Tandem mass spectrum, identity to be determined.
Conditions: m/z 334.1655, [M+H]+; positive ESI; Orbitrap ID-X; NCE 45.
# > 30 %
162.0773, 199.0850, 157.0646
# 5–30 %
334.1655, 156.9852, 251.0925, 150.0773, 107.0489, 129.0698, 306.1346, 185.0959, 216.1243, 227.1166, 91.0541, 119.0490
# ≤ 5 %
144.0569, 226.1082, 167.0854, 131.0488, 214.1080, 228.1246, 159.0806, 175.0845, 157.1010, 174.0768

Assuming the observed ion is [M+H]+, M is 334.1655 - 1.0073 = 333.1582 Da.
Got 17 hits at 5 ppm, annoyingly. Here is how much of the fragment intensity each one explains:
C14H19F4N5 +1.7 ppm, 60%
C19H19N5O -2.2 ppm, 92%
C11H21ClFN9 -3.1 ppm, 52%
The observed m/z 157.0646 matches C11H9O+, which is contained in C19H19N5O and absent from C14H19F4N5.
In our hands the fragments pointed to C19H19N5O: -2.2 ppm, RDBE 13.
Product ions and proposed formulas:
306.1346 C17H16N5O+, loss of ethylene (C2H4)
251.0925 C14H11N4O+, loss of C5H9N
199.0850 C10H9N5+, loss of C9H11O
185.0959 C13H13O+, loss of C6H7N5
162.0773 C7H8N5+, loss of C12H12O
157.0646 C11H9O+, loss of C8H11N5
150.0773 C6H8N5+, loss of C13H12O
129.0698 C10H9+, loss of C9H11N5O
107.0489 C7H7O+, loss of C12H13N5
Fragments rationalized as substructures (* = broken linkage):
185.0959 *CCCC1(C*)C=Cc2ccccc2O1
150.0773 *N(*)c1ncnc2c1cnn2C
Record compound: 1'-{1-methyl-1H-pyrazolo[3,4-d]pyrimidin-4-yl}spiro[chromene-2,3'-piperidine] [C19H19N5O] Cn1ncc2c(N3CCCC4(C=Cc5ccccc5O4)C3)ncnc21
